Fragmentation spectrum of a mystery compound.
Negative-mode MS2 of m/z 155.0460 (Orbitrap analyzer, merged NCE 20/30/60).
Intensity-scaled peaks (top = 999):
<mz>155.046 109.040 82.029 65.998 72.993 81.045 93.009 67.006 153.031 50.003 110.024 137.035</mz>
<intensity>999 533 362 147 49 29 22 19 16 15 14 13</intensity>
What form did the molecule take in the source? [M-H]-. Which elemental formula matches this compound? C6H8N2O3. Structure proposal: OC(=O)C(O)c1cnn(C)c1. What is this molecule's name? 2-hydroxy-2-(1-methyl-1H-pyrazol-4-yl)acetic acid.
